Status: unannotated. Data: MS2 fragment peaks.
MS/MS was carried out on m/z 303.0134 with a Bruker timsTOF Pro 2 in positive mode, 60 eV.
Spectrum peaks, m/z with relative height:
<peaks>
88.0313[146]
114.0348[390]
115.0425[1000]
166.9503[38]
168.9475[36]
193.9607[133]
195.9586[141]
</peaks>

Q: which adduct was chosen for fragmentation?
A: [M+H]+
Q: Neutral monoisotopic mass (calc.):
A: 302.0055
Q: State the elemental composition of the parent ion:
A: C14H12BrN2O+
Q: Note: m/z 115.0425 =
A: C8H5N+
Q: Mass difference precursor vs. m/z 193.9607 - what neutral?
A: C6H7NO
Q: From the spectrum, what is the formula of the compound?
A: C14H11BrN2O
Q: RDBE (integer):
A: 10
Q: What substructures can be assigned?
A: nitrile, benzene ring, pyridine, aryl bromide
Q: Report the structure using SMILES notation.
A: Cc1ccn(Cc2ccc(C#N)cc2Br)c(=O)c1
Q: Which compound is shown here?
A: 3-bromo-4-[(4-methyl-2-oxo-1,2-dihydropyridin-1-yl)methyl]benzonitrile
